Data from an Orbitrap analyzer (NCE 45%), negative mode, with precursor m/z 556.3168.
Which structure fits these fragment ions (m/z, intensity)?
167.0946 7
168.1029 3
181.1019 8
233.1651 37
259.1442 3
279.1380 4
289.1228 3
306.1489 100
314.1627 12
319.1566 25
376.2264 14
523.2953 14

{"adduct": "[M-H]-", "formula": "C34H43N3O4", "smiles": "Cc1cc(CCCC(CC(=O)NO)C(=O)NC(C(=O)NC(C)c2ccccc2)C(C)(C)C)ccc1-c1ccccc1"}
